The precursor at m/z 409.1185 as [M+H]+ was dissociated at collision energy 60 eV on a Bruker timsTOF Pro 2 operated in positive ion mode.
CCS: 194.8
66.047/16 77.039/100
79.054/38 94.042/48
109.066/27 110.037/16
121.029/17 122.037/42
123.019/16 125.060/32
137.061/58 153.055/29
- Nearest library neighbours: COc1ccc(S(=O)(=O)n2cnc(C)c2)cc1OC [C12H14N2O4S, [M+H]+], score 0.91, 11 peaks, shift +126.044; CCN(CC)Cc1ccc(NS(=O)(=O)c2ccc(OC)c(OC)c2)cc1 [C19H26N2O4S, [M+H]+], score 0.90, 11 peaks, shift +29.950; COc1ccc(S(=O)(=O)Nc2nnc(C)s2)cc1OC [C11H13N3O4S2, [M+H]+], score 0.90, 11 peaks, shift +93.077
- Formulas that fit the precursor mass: C11H21F4N6O2PS (-2.0 ppm), C17H20N4O6S (+2.1 ppm), C16H22ClFN2O7 (+3.1 ppm), C19H21ClN2O6 (+5.9 ppm), C11H18F2N10OS2 (+9.2 ppm); 208 CHNOPSFCl formulas within 10 ppm
- Formula: C17H20N4O6S
- Are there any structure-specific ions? 77.039 = phenyl
- Deduced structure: COc1ccc(S(=O)(=O)N2CCN(C(=O)c3ccc(=O)[nH]n3)CC2)cc1OC
